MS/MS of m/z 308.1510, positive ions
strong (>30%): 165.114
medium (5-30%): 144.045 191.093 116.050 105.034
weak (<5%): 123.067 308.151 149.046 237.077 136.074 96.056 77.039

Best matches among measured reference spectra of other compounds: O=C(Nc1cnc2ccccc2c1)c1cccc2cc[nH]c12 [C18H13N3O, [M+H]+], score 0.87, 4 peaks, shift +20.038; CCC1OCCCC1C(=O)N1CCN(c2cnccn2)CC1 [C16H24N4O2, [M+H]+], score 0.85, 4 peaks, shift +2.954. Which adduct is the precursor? [M+H]+. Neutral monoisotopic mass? 307.1433. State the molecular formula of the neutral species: C17H17N5O. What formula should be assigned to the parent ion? C17H18N5O+. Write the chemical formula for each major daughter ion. 191.093 C9H11N4O+; 165.114 C8H13N4+; 144.045 C9H6NO+; 116.050 C8H6N+; 105.034 C7H5O+. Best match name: N-[4-(pyrrolidin-1-yl)pyrimidin-5-yl]-1H-indole-7-carboxamide. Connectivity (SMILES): O=C(Nc1cncnc1N1CCCC1)c1cccc2cc[nH]c12. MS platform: Bruker timsTOF Pro 2. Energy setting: 40 eV. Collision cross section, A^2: 176.8.
